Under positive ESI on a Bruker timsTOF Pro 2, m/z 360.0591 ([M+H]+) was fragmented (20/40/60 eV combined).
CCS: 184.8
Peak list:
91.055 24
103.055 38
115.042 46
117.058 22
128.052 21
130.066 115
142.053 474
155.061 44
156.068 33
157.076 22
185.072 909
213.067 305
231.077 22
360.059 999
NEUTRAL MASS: 359.0511
PRECURSOR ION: C15H14N5O2S2+
FORMULA: C15H13N5O2S2
GROUPS: amide; thioether; benzene ring
SMILES: CSc1nnc(NC(=O)c2nn(-c3cccc(C)c3)ccc2=O)s1
